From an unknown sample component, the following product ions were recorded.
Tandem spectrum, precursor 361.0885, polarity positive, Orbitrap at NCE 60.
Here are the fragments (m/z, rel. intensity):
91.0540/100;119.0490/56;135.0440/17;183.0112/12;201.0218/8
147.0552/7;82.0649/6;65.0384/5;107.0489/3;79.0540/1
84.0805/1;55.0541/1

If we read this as [M+H]+, the neutral should be 361.0885 - 1.0073 = 360.0812 Da.
Searched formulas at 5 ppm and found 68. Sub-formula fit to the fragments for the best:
C14H20N2O5S2 -0.4 ppm, 100%
C16H17N4O2PS +0.7 ppm, 100%
C12H14F2N6O3S -1.1 ppm, 100%
C15H19ClFN2O3P +1.8 ppm, 100%
C15H13FN6O2S +2.1 ppm, 100%
Equal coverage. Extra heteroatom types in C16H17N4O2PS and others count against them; C14H20N2O5S2 stands (-0.4 ppm, RDBE 6).
Here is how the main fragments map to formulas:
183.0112 C8H7O3S+, loss of C6H14N2O2S
119.0490 C8H7O+, loss of C6H14N2O4S2
91.0540 C7H7+, loss of C7H14N2O5S2; benzyl/tropylium
82.0649 C5H8N+, loss of C9H13NO5S2
65.0384 C5H5+, loss of C9H16N2O5S2
Candidate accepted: C1COc2c1cccc2S(=O)(=O)N1CCC(S(=O)(=O)NC)CC1, C14H20N2O5S2.
